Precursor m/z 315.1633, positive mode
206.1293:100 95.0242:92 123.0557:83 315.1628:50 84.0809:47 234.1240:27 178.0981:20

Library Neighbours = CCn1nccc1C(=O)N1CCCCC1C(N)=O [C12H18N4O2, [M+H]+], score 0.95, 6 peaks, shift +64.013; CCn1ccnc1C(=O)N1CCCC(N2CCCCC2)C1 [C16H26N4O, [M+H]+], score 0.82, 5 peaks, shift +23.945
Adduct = [M+H]+
Candidate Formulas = C14H20F2N4O2 (+1.9 ppm), C14H23FN4OS (-5.2 ppm), C11H27ClN4O2S (+5.4 ppm), C14H29ClFO2P (-5.6 ppm), C15H29Cl2FO (-6.1 ppm); 32 CHNOPSFCl formulas within 10 ppm
Formula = C14H20F2N4O2
Smiles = CCn1nccc1C(=O)N1CCCCC1C(=O)NCC(F)F
Name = (2S)-N-(2,2-difluoroethyl)-1-(1-ethyl-1H-pyrazole-5-carbonyl)piperidine-2-carboxamide
Instrument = Bruker timsTOF Pro 2
Collision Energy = 20/40/60 eV combined
Ccs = 170.1
